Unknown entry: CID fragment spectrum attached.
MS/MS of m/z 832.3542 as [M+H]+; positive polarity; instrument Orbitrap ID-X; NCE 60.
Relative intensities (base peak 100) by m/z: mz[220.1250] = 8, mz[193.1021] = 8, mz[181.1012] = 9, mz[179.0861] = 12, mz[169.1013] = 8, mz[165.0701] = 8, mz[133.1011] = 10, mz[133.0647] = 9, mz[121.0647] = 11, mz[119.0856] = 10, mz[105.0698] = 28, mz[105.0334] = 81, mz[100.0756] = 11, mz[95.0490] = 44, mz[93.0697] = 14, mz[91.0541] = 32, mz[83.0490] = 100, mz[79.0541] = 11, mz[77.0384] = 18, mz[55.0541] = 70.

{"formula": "C45H53NO14", "name": "Cephalomannine", "smiles": "CC=C(C)C(=O)NC(c1ccccc1)C(O)C(=O)OC1CC2(O)C(OC(=O)c3ccccc3)C3C4(OC(C)=O)COC4CC(O)C3(C)C(=O)C(OC(C)=O)C(=C1C)C2(C)C", "main_family": "Taxaceae"}
